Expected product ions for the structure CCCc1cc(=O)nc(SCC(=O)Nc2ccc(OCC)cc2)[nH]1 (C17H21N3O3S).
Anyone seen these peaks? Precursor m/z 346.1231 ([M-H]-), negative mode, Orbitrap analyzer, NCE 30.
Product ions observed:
169.0439 5 C7H9N2OS-
183.0595 7 C8H11N2OS-
209.0388 2 C9H9N2O2S-
243.1012 15
272.1405 100
346.1236 2 C17H20N3O3S-
